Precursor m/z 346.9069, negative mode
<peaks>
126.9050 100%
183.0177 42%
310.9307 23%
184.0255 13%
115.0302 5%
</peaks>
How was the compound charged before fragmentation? [M+Cl]-. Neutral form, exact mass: 311.9371. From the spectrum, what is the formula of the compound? C8H4F3IN2. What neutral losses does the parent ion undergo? ClH (hydrogen chloride) to 310.9307. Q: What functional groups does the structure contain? benzene ring; pyrazole; trifluoromethyl. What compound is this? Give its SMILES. FC(F)(F)c1ccc2c(I)[nH]nc2c1. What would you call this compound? 3-Iodo-6-(trifluoromethyl)-1H-indazole. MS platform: Orbitrap ID-X. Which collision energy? NCE 60.
